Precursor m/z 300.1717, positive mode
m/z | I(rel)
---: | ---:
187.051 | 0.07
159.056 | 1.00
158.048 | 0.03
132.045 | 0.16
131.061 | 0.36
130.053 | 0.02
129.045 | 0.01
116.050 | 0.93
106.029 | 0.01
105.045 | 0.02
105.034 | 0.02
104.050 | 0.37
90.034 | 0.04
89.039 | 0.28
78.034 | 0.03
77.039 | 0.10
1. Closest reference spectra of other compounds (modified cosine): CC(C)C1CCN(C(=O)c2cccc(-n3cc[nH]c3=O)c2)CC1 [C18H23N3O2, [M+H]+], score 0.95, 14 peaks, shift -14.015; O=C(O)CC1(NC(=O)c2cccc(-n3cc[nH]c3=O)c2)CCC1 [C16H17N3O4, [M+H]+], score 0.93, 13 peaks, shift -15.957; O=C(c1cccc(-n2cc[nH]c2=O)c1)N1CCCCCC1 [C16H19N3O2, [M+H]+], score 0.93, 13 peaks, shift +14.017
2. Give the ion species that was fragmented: [M+H]+
3. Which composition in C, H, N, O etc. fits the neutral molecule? C17H21N3O2
4. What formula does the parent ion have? C17H22N3O2+
5. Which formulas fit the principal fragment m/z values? 187.051 C10H7N2O2+; 159.056 C9H7N2O+; 132.045 C8H6NO+; 131.061 C8H7N2+; 116.050 C8H6N+; 104.050 C7H6N+; 89.039 C7H5+; 77.039 C6H5+
6. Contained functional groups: amide, benzene ring, imidazole
7. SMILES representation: N1(C(=O)c2cccc(-n3cc[nH]c3=O)c2)CCCC(C)CC1
8. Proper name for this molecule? 1-[3-(4-methylazepane-1-carbonyl)phenyl]-2,3-dihydro-1H-imidazol-2-one
9. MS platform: Bruker timsTOF Pro 2
10. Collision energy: 60 eV
11. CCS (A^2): 171.0
